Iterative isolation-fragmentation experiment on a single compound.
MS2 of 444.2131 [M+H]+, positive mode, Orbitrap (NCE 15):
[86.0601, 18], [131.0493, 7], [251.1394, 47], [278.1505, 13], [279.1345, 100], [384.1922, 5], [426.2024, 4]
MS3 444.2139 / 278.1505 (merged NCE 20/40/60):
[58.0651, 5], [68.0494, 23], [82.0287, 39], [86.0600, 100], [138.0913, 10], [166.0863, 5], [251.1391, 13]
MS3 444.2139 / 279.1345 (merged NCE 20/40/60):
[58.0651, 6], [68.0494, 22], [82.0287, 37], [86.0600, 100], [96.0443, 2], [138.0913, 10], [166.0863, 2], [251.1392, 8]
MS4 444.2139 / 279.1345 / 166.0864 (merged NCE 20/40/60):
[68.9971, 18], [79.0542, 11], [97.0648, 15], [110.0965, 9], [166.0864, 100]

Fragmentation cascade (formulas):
C23H30N3O6+, minus C9H10O3 gives C14H20N3O3+
C23H30N3O6+, minus C9H11NO2 gives C14H19N2O4+, minus C5H7NO2 gives C9H12NO2+
FORMULA	C23H29N3O6
NAME	VHL Ligand 8
SMILES	Cc1cc(C(C(=O)N2CC(O)CC2C(=O)NC(CC(=O)O)c2ccccc2)C(C)C)on1
